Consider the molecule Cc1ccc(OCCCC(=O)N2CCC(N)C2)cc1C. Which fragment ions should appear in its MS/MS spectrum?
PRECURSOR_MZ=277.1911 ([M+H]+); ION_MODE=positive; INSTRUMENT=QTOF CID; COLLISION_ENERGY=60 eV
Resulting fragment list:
155.118[12] 127.087[12] 109.076[100] 98.060[34] 96.045[5]
91.054[6] 86.060[9] 85.040[15] 82.066[4] 81.045[27]
79.055[3] 72.081[4] 70.065[24] 69.045[4] 68.050[7]
Ion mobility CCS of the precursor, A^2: 173.0
